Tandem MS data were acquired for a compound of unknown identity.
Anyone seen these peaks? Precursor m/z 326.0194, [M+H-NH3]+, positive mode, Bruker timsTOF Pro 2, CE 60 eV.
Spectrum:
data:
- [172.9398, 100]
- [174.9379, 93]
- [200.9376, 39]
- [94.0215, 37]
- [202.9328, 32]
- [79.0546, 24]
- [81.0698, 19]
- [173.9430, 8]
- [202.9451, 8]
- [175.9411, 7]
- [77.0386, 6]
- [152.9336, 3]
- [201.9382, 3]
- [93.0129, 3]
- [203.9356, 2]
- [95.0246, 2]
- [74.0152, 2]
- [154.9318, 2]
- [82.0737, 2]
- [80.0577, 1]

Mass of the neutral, [M+H-NH3]+ basis: 326.0194 + 16.0193 = 342.0387 Da
Allowing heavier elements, C14H16BrFN2O2 fits at +2.2 ppm (RDBE 7).
My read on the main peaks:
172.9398 C6H3BrF+, loss of C8H11NO2
152.9336 C6H2Br+, loss of C8H12FNO2
94.0215 C6H3F+, loss of C8H11BrNO2
81.0698 C6H9+, loss of C8H5BrFNO2
79.0546 C6H7+, loss of C8H7BrFNO2
77.0386 C6H5+, loss of C8H9BrFNO2; phenyl
Substructure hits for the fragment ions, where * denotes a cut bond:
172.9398 *c1cc(F)cc(Br)c1
152.9336 *c1cc(*)cc(Br)c1
94.0215 *c1cc(*)cc(F)c1
81.0698 *CC1(*)CCCC1
The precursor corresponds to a C14H16BrFN2O2 species with structure NC(=O)C1(CNC(=O)c2cc(F)cc(Br)c2)CCCC1.
